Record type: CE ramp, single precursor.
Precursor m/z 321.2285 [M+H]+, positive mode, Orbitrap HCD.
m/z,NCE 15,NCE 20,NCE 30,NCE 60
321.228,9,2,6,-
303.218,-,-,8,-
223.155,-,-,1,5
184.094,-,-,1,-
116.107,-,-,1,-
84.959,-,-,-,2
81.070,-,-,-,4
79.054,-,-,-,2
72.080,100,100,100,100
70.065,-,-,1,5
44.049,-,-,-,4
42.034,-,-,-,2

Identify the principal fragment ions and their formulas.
72.080 C4H10N+
State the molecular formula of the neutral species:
C17H28N4O2
Inferred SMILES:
CN(C)CCOc1cc(CNC(=O)N2CCCC2(C)C)ccn1
